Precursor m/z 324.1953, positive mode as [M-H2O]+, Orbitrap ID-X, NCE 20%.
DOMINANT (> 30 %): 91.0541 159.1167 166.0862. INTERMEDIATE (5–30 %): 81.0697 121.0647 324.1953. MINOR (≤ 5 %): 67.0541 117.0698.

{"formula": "C19H26N4O2", "precursor_ion": "C19H24N4O+", "fragments": "121.0647 C8H9O+, 91.0541 C7H7+, 81.0697 C6H9+"}
